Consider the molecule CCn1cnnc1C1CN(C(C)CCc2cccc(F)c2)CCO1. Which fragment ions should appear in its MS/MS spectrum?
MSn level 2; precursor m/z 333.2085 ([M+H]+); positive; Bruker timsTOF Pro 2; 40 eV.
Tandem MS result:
183.1247 87.7 [C8H15N4O+] / 154.0984 16.2 [C7H12N3O+] / 128.0827 16.9 [C5H10N3O+] / 112.0879 46.7 [C5H10N3+] / 110.0721 14.7 / 109.0457 100.0 [C7H6F+] / 98.0725 31.3 [C4H8N3+] / 86.0614 51.4 [C4H8NO+]
CCS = 176.2
